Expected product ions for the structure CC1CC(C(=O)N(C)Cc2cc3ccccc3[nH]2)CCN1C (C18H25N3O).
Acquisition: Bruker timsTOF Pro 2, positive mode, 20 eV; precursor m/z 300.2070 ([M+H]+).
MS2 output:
300.2076	100	C18H26N3O+
171.1499	57	C9H19N2O+
140.1075	26	C8H14NO+
130.0656	81	C9H8N+
